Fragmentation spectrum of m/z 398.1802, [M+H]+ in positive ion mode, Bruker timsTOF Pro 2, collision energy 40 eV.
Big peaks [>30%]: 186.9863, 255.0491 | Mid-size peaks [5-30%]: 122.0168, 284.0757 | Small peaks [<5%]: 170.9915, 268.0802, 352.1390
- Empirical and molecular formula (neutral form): C20H28FNO4S
- Deduced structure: c1cc(S(=O)(=O)C2CCCC2)cc(C(=O)N2CCCC(COCC)C2)c1F
